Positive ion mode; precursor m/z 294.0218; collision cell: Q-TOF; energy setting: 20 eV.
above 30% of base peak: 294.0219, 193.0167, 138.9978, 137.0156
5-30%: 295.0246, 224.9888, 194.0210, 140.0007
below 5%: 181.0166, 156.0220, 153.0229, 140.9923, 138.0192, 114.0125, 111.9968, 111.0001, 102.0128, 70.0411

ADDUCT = [M+H]+
NEUTRAL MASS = 293.0138
PRECURSOR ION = C11H9ClN5OS+
FRAGMENTS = 224.9888 C9H6ClN2OS+; 193.0167 C9H6ClN2O+; 102.0128 C2H4N3S+
FORMULA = C11H8ClN5OS
RDBE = 10
GROUPS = thioether, benzene ring, aryl chloride
SMILES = Clc1ccc(-c2nnc(CSc3nnc[nH]3)o2)cc1
